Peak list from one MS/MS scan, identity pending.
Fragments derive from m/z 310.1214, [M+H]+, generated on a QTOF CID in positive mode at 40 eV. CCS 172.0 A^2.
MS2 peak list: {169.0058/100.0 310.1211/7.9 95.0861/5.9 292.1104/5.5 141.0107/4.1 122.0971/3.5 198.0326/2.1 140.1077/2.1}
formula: C16H20ClNO3
smiles: c1(CN2CC3CCC(O)CC3C2)cc(C(=O)O)ccc1Cl
